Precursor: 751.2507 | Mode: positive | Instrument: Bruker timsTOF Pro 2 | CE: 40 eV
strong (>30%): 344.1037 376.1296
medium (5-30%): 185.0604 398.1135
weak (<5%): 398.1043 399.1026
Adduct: [2M+H]+
Formula: C21H17N3O4
Groups: ester, amide, methoxy, benzene ring, pyrazole
Smiles: COC(=O)c1n[nH]c2ccc(NC(=O)c3cc4ccccc4cc3OC)cc12
Name: methyl 5-(3-methoxynaphthalene-2-amido)-1H-indazole-3-carboxylate
